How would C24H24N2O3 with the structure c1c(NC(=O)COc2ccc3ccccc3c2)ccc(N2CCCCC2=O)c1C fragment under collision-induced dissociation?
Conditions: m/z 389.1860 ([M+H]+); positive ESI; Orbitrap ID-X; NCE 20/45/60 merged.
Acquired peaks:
mz:100.0756 RelativeIntensity:4 label:C5H10NO+ / mz:106.0650 RelativeIntensity:5 label:C7H8N+ / mz:119.0728 RelativeIntensity:7 label:C8H9N+ / mz:129.0697 RelativeIntensity:14 label:C10H9+ / mz:146.0599 RelativeIntensity:16 label:C9H8NO+ / mz:147.0677 RelativeIntensity:21 label:C9H9NO+ / mz:157.0646 RelativeIntensity:16 label:C11H9O+ / mz:205.1335 RelativeIntensity:9 label:C12H17N2O+ / mz:217.1336 RelativeIntensity:18 label:C13H17N2O+ / mz:231.1128 RelativeIntensity:7 label:C13H15N2O2+ / mz:245.1284 RelativeIntensity:29 label:C14H17N2O2+ / mz:389.1858 RelativeIntensity:100 label:C24H25N2O3+
